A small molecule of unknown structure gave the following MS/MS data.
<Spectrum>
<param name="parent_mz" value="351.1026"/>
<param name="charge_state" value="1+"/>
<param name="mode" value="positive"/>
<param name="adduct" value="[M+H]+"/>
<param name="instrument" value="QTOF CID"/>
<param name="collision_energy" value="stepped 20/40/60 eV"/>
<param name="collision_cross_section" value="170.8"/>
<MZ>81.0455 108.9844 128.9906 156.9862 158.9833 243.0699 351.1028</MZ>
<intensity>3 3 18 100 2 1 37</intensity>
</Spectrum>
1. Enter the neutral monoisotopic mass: 350.0946
2. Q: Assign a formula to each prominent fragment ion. 156.9862 C7H3ClFO+, 128.9906 C6H3ClF+
3. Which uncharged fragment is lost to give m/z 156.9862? C9H14N4O
4. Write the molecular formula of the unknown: C16H16ClFN4O2
5. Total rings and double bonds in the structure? 10
6. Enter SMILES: O=C(Cn1cccn1)N1CCN(C(=O)c2ccc(F)cc2Cl)CC1
